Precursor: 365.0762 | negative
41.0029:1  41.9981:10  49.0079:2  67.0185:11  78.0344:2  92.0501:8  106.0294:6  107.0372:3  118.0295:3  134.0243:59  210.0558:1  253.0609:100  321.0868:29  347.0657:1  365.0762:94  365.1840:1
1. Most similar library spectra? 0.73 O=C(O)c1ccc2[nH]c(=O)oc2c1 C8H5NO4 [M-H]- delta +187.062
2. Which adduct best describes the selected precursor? [M-H]-
3. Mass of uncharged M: 366.0852
4. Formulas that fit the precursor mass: C12H19FN4O4S2 (+0.8 ppm), C16H24Cl2O3S (+3.2 ppm), C19H14N2O6 (-4.7 ppm); 77 CHNOPSFCl formulas within 5 ppm
5. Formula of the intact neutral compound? C19H14N2O6
6. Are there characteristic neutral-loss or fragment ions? 41.9981 = cyanate
7. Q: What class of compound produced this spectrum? Benzenoids > Benzene and substituted derivatives > Anilides
8. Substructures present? carboxylic acid, amide, phenol, benzene ring, furan
9. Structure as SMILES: O=C(Nc1ccc(O)c(C(=O)O)c1)c1cccc(NC(=O)c2ccco2)c1
10. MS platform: Orbitrap ID-X
11. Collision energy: stepped or merged NCE 20/30/60
